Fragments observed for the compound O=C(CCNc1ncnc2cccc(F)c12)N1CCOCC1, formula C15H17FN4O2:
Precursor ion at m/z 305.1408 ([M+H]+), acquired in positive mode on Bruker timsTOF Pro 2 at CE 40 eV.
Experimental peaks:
abundant (over 30%):
176.0623 [C9H7FN3+] 142.0866 [C7H12NO2+]
less abundant (5 to 30%):
164.0622 [C8H7FN3+] 114.0553 [C5H8NO2+] 70.0288 [C3H4NO+]
low abundance (up to 5%):
305.1400 [C15H18FN4O2+] 218.0718 149.0513 [C8H6FN2+] 114.0915 [C6H12NO+] 88.0759 [C4H10NO+]
